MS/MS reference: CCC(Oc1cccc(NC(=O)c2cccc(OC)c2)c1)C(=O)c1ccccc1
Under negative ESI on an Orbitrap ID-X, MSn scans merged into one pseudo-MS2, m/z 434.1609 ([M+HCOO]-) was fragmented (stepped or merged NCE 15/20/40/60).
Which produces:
134.0246, 1000 C7H4NO2-; 388.1551, 629 C24H22NO4-; 241.0742, 615 C14H11NO3-; 240.0664, 261 C14H10NO3-; 41.9984, 232 CNO-; 151.0400, 62; 225.0431, 61 C13H7NO3-; 197.0604, 52 C13H9O2-; 242.0820, 32 C14H12NO3-; 226.0507, 31 C13H8NO3-; 197.0482, 27 C12H7NO2-; 44.9977, 26; 91.0190, 22 C6H3O-; 168.0579, 21
